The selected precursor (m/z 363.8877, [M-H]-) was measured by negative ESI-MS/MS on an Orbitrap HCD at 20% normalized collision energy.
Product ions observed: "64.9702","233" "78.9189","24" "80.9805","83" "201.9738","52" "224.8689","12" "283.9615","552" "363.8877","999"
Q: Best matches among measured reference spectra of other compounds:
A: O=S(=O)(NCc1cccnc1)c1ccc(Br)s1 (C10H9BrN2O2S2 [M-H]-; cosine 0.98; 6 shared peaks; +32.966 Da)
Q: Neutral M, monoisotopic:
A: 364.8947
Q: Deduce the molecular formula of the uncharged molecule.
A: C11H9BrClNO2S2
Q: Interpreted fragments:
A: 283.9615 C11H7ClNO2S2-; 80.9805 C4HS-; 64.9702 HO2S-
Q: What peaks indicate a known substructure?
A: 78.9189 = bromide
Q: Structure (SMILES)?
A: c1(S(=O)(=O)NCc2ccc(Cl)cc2)ccc(Br)s1
